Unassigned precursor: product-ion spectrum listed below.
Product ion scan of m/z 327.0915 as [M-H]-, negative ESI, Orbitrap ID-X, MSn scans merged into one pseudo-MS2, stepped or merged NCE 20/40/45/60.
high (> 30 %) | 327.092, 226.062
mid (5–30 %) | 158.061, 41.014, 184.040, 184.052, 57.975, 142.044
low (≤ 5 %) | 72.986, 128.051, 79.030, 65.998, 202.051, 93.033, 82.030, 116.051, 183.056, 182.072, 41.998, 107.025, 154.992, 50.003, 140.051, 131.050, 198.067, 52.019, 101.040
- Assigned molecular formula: C16H16N4O2S
- What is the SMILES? c1ccccc1-c1noc(C)c1C(=O)Nc1nnc(C(C)C)s1
